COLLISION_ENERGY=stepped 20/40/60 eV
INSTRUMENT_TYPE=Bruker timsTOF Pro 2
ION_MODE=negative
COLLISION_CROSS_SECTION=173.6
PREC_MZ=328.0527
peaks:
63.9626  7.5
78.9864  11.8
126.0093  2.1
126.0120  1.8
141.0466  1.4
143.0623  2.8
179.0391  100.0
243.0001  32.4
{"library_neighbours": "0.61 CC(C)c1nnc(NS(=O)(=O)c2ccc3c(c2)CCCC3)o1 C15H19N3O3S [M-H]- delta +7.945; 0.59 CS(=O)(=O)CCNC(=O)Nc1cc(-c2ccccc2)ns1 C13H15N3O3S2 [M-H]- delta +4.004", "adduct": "[M-H]-", "formula": "C13H16ClN3O3S", "smiles": "CC(C)NC(=O)CS(=O)(=O)Cc1cn2cc(Cl)ccc2n1"}
